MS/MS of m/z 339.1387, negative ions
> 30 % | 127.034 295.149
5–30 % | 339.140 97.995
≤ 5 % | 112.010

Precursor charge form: [M-H]-. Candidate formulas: C16H24N2O4S (+0.9 ppm), C16H22ClFN4O (-1.9 ppm), C16H25ClN4S (-8.4 ppm); 58 CHNOPSFCl formulas within 10 ppm. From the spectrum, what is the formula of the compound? C16H24N2O4S. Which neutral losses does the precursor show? CO2 (carbon dioxide) to 295.149. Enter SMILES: Cc1sc(CNC(=O)C(O)C2CCCCCCC2)nc1C(=O)O. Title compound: 2-[(2-cyclooctyl-2-hydroxyacetamido)methyl]-5-methyl-1,3-thiazole-4-carboxylic acid. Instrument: Bruker timsTOF Pro 2. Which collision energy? stepped 20/40/60 eV. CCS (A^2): 182.8.
